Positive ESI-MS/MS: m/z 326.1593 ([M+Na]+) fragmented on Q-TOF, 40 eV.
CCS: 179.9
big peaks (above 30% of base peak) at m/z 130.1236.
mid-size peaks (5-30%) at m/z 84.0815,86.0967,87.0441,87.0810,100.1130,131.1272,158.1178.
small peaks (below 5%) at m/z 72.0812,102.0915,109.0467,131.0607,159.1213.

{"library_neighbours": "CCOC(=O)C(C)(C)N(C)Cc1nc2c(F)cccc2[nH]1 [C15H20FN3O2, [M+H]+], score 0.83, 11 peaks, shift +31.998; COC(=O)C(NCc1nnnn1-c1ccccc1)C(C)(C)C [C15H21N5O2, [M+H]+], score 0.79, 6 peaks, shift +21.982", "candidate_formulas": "C7H23ClFN9O (+0.9 ppm), C15H21N5O2 (+1.8 ppm), C12H25ClF3N3 (+3.9 ppm), C10H22ClN9 (+4.7 ppm), C12H25N5O2S (-9.3 ppm); 14 CHNOPSFCl formulas within 10 ppm", "formula": "C15H21N5O2", "fragments": "158.1178 C8H16NO2+, 130.1236 C7H16NO+, 87.0810 C5H11O+, 86.0967 C5H12N+, 84.0815 C5H10N+", "groups": "ester; tertiary amine; benzene ring", "smiles": "c1ccccc1-n1nnnc1CN(C)C(C)(C)C(=O)OCC", "name": "ethyl 2-methyl-2-{methyl[(1-phenyl-1H-1,2,3,4-tetrazol-5-yl)methyl]amino}propanoate"}
